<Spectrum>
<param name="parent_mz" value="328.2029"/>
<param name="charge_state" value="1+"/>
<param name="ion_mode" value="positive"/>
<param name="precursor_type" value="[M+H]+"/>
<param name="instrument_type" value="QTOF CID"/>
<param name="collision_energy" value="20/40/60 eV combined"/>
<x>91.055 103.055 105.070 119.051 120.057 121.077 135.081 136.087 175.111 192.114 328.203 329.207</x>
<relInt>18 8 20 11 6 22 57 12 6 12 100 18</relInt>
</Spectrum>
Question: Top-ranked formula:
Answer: C19H25N3O2
Question: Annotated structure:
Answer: COCc1ccc(CNc2cccnc2N2CCC(O)CC2)cc1
